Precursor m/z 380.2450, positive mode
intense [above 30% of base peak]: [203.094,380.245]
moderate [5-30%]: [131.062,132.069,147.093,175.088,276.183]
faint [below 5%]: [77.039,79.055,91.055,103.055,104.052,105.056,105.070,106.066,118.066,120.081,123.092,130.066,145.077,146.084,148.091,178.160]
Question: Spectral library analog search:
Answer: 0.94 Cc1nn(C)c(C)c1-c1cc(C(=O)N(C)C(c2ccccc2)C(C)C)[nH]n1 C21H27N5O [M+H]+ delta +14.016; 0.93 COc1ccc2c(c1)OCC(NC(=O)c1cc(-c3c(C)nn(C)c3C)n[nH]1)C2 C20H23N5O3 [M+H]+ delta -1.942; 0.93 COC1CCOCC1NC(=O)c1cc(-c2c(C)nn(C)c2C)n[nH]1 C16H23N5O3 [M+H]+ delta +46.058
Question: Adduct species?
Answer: [M+H]+
Question: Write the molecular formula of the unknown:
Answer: C22H29N5O
Question: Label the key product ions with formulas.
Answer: 276.183 C14H22N5O+; 203.094 C10H11N4O+; 175.088 C10H11N2O+
Question: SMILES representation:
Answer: CCCCN(C(=O)c1cc(-c2c(C)nn(C)c2C)n[nH]1)C(C)c1ccccc1
Question: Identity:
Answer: N-butyl-1',3',5'-trimethyl-N-(1-phenylethyl)-1H,1'H-[3,4'-bipyrazole]-5-carboxamide
Question: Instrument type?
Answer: Bruker timsTOF Pro 2
Question: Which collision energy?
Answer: stepped 20/40/60 eV
Question: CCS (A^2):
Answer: 204.8
